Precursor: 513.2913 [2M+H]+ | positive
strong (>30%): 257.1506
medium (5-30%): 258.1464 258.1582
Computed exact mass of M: 256.1423
Which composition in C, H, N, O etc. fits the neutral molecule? C12H20N2O4
Label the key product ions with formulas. 257.1506 C12H21N2O4+
From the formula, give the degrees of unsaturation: 4
Detected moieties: carboxylic acid, amide, lactam
Suggested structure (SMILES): C1C(=O)N(C)CCC1C(=O)N(CC)CCC(=O)O
Which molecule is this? 3-[N-ethyl-1-(1-methyl-2-oxopiperidin-4-yl)formamido]propanoic acid
Which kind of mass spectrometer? Bruker timsTOF Pro 2
Collision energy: 20 eV
Collision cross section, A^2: 211.8
